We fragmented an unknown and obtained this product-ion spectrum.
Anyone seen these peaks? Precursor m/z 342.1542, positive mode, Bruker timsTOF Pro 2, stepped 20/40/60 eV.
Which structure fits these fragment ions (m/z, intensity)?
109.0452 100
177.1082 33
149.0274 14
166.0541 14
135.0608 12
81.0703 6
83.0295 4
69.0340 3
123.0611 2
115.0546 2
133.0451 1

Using [M+H]+, the arithmetic 342.1542 - 1.0073 gives 341.1469 Da for M.
How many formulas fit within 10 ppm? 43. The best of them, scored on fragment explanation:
C17H22ClF2N3 -0.3 ppm, 100%
C17H24FNO3S +2.4 ppm, 100%
C18H17F2N5 +5.0 ppm, 100%
C17H24FNO3S and C18H17F2N5 explain the fragments about equally well. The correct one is C17H24FNO3S (+2.4 ppm, RDBE 6).
Peak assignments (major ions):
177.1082 C12H14F+, loss of C5H11NO3S
166.0541 C5H12NO3S+, loss of C12H13F
149.0274 C5H9O3S+, loss of C12H16FN
135.0608 C9H8F+, loss of C8H17NO3S
109.0452 C7H6F+, loss of C10H19NO3S; fluorobenzyl
Substructures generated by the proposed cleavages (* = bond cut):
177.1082 *C(c1ccccc1F)C1CCCC1
166.0541 *NC(=O)C(C)CS(C)(=O)=O
149.0274 *C(=O)C(C)CS(C)(=O)=O
109.0452 *C(*)c1ccccc1F
On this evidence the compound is N-[cyclopentyl(2-fluorophenyl)methyl]-3-methanesulfonyl-2-methylpropanamide (C17H24FNO3S), SMILES CC(CS(C)(=O)=O)C(=O)NC(c1ccccc1F)C1CCCC1.
